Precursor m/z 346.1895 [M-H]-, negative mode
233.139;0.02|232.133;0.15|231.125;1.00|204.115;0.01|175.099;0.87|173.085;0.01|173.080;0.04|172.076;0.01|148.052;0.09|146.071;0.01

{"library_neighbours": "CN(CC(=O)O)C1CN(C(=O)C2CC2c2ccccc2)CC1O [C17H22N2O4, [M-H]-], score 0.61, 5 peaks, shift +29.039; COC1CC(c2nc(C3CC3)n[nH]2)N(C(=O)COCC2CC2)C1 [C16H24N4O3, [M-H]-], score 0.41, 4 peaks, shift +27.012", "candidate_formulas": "C17H25N5O3 (+3.0 ppm), C15H22FN9 (-4.2 ppm), C17H25F4N3 (-4.9 ppm), C13H29F3N3O2P (+5.3 ppm), C14H27ClFN7 (-9.4 ppm); 23 CHNOPSFCl formulas within 10 ppm", "formula": "C17H25N5O3", "precursor_ion": "C17H24N5O3-", "fragments": "231.125 C12H15N4O-; 175.099 C9H11N4-; 148.052 C7H6N3O-", "smiles": "C=CC(C)ONC(=O)N1CCc2nnc(N3CCCOCC3)cc2C1", "instrument": "Bruker timsTOF Pro 2", "collision_energy": "20 eV", "ccs": "195.3"}
